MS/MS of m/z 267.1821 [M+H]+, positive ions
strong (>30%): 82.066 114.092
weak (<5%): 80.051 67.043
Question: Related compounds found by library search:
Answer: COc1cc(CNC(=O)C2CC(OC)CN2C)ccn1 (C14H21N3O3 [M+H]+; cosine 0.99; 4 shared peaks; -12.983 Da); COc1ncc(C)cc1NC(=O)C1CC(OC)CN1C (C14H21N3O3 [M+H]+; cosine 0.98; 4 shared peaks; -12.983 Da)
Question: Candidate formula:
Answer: C13H22N4O2
Question: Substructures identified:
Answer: amide, methoxy, tertiary amine, pyrrolidine, pyrazole
Question: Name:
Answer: (2S,4S)-4-methoxy-1-methyl-N-[1-(propan-2-yl)-1H-pyrazol-3-yl]pyrrolidine-2-carboxamide
Question: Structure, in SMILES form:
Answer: n1c(NC(=O)C2CC(OC)CN2C)ccn1C(C)C
Question: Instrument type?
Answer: Bruker timsTOF Pro 2
Question: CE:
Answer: 40 eV
Question: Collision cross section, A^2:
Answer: 162.8
